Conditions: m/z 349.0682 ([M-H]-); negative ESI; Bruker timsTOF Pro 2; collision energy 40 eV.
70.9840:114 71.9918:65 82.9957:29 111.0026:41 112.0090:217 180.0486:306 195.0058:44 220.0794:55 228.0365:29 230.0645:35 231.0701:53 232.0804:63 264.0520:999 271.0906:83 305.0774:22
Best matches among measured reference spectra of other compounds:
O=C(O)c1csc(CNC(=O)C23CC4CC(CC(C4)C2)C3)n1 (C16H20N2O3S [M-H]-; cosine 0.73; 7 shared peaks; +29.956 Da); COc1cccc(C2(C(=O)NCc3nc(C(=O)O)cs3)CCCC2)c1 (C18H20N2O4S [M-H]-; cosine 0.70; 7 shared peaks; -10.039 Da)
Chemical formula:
C16H18N2O3S2
Major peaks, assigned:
220.0794 C12H14NOS-, 180.0486 C9H10NOS-, 111.0026 C4H3N2S-
Substructures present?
carboxylic acid, amide, thiophene, thiazole
Propose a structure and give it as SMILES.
O=C(O)c1csc(CNC(=O)C2(c3cccs3)CCCCC2)n1
